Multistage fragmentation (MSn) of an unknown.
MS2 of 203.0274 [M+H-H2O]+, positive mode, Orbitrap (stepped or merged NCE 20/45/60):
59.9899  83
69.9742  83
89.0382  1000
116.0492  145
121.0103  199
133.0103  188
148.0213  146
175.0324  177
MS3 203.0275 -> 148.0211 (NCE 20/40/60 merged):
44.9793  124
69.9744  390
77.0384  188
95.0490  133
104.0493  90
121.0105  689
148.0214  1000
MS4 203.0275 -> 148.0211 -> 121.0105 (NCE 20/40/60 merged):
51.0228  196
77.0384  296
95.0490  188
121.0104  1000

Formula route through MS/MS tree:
C10H7N2OS+ -(C2HNO)-> C8H6NS+ -(CHN)-> C7H5S+
Q: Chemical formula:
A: C10H8N2O2S
Q: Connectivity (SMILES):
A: Nc1nc(C(=O)O)c(-c2ccccc2)s1
